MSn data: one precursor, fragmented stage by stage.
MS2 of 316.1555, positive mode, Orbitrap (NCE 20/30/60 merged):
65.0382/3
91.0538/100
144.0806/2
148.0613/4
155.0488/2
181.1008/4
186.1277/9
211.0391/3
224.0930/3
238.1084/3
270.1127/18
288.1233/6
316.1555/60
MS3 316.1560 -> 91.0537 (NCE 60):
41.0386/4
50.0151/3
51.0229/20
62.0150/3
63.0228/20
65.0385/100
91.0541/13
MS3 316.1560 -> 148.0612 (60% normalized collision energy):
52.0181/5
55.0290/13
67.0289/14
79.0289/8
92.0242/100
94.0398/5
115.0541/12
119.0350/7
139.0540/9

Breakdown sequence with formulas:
C19H18N5+ -(C12H11N5)-> C7H7+
C19H18N5+ -(C13H12)-> C6H6N5+
Adduct	[M+H]+
Formula	C19H17N5
Smiles	N#Cc1cnc(N(Cc2ccccc2)Cc2ccccc2)nc1N
